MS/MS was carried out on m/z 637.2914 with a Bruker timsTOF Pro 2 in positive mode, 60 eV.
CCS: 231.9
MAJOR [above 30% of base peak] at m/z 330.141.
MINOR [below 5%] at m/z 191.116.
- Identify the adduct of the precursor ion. [2M+Na]+
- What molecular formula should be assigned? C13H20F3N3O2
- Which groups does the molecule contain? amide; urea; trifluoromethyl
- Translate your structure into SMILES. O=C(NCCC(F)(F)F)N1CCCN(C(=O)C2CC2)CC1
